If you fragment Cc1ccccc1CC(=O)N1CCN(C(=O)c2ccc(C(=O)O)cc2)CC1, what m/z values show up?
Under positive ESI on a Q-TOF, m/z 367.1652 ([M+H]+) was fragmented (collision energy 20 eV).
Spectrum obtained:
+++ (30-100%) at m/z 235.1084 [C12H15N2O3+].
++ (5-30%) at m/z 105.0703 [C8H9+] 149.0239 [C8H5O3+] 367.1664 [C21H23N2O4+].
